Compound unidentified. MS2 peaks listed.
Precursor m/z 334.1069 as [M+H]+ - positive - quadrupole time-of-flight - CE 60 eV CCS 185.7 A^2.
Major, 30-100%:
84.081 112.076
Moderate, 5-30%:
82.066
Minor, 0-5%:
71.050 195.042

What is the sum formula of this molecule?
C15H16ClN5O2
Structure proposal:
CN1C(=O)CCCC1C(=O)Nc1nc(-c2ccc(Cl)cc2)n[nH]1
